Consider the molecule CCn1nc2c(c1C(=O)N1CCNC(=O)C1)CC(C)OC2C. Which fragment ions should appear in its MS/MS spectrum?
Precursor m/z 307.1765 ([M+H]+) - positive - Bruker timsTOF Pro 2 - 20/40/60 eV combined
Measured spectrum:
strong (>30%): 307.177 [C15H23N4O3+] 289.166 [C15H21N4O2+] 135.056 [C7H7N2O+]
medium (5-30%): 207.114 [C11H15N2O2+] 189.103 [C11H13N2O+] 179.082 [C9H11N2O2+] 163.087 [C9H11N2O+] 99.056 [C4H7N2O+]
